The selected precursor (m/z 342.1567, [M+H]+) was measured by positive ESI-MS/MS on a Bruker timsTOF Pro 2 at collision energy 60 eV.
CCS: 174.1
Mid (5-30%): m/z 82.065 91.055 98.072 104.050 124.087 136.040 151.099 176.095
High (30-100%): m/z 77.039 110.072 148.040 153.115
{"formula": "C17H19N5O3", "fragments": "153.115 C7H13N4+, 110.072 C5H8N3+, 77.039 C6H5+", "diagnostic_ions": "77.039 = phenyl", "name": "3-(3-{3-ethyl-5H,6H,7H,8H-[1,2,4]triazolo[4,3-a]pyrazin-7-yl}-3-oxopropyl)-2,3-dihydro-1,3-benzoxazol-2-one", "smiles": "CCc1nnc2n1CCN(C(=O)CCn1c(=O)oc3ccccc31)C2"}
